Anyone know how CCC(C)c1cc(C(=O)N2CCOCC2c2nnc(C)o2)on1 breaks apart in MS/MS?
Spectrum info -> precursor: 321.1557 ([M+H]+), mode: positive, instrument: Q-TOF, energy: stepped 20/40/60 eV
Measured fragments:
peak_mz	I %	annotation
86.061	8	C4H8NO+
152.071	27	C8H10NO2+
153.068	11	C7H9N2O2+
181.061	8	C8H9N2O3+
208.109	7
236.104	19
237.124	100	C12H17N2O3+
321.156	24	C15H21N4O4+
Collision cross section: 179.6
